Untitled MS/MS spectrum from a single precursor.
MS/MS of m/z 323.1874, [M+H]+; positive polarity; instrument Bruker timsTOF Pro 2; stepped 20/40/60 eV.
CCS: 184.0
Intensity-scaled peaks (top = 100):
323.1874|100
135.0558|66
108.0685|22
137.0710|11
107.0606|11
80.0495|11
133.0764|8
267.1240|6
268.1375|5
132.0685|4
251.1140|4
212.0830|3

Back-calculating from [M+H]+, 323.1874 - 1.0073 yields a neutral mass of 322.1801 Da.
25 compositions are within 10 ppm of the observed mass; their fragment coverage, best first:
C19H22N4O +2.4 ppm, 94%
C17H27N2O2P -2.8 ppm, 94%
C18H27ClN2O -3.3 ppm, 94%
C16H26N4OS -8.1 ppm, 91%
C16H23FN4O2 -1.2 ppm, 90%
Parsimony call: C19H22N4O (+2.4 ppm, RDBE 11) beats C17H27N2O2P, which covers the fragments equally but needs more heteroatom kinds.
Consistent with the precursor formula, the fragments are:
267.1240 C15H15N4O+, loss of C4H8
137.0710 C7H9N2O+, loss of C12H14N2
135.0558 C7H7N2O+, loss of C12H16N2
133.0764 C8H9N2+, loss of C11H14N2O
108.0685 C6H8N2+, loss of C13H15N2O
107.0606 C6H7N2+, loss of C13H16N2O
80.0495 C5H6N+, loss of C14H17N3O
Suggested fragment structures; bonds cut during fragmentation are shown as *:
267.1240 *N1CCN(C(=O)c2ccc(NC)nc2)c2ccccc21
137.0710 *C(=O)c1ccc(NC)nc1
135.0558 *C(=O)c1ccc(NC)nc1
133.0764 *N1CCN(*)c2ccccc21
It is 5-[4-(cyclopropylmethyl)-1,2,3,4-tetrahydroquinoxaline-1-carbonyl]-N-methylpyridin-2-amine, C19H22N4O; SMILES string CNc1ccc(C(=O)N2CCN(CC3CC3)c3ccccc32)cn1.
